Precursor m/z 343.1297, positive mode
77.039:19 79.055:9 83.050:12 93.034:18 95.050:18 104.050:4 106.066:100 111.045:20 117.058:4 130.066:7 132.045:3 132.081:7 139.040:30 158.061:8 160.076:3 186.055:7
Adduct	[M+H]+
Formula	C18H18N2O5
Rdbe	11
Smiles	c1(C(=O)O)oc(CNC(=O)C2CC(=O)N(c3ccccc3)C2)cc1C
Instrument	Bruker timsTOF Pro 2
Collision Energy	60 eV
Ccs	175.1
